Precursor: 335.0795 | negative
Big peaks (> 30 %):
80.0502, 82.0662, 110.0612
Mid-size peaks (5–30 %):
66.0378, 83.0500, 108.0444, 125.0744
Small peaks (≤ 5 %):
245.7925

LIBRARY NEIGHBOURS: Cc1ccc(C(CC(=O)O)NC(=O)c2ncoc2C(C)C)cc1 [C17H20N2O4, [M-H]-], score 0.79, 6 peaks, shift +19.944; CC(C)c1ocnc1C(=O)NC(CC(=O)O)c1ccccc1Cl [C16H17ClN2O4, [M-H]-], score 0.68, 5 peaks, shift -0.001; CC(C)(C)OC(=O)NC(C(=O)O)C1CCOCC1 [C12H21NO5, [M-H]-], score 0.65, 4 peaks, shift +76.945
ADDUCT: [M-H]-
NEUTRAL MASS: 336.0877
CANDIDATE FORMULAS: C16H17ClN2O4 (-2.7 ppm), C15H9FN8O (-4.6 ppm), C18H13FN4S (+6.8 ppm); 93 CHNOPSFCl formulas within 10 ppm
FORMULA: C16H17ClN2O4
PRECURSOR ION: C16H16ClN2O4-
SMILES: CC(C)c1ocnc1C(=O)NC(CC(=O)O)c1ccc(Cl)cc1
INSTRUMENT: Bruker timsTOF Pro 2
COLLISION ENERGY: 60 eV
CCS: 182.3
